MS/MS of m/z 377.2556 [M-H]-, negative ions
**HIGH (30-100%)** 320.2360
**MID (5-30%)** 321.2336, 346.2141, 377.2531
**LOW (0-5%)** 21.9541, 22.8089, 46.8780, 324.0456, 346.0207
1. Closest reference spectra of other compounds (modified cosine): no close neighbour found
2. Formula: C20H34N4O3
3. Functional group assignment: amide, urea
4. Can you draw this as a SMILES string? CNC(=O)NCC(=O)NCC1CCC(CNC(=O)C2CCC3CC3C2)CC1
5. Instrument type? Bruker timsTOF Pro 2
6. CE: 20 eV
7. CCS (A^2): 194.8
